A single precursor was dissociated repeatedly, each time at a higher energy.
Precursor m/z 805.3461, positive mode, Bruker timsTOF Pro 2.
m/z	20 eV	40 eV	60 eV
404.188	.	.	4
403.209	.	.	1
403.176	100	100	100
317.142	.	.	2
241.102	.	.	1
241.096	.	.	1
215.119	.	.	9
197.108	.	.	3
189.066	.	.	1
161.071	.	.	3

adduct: [2M+H]+
fragments: 403.176 C23H23N4O3+
formula: C23H22N4O3
smiles: O=C1CCc2cc(NC(=O)C3CCOC3c3cnn(-c4ccccc4)c3)ccc2N1
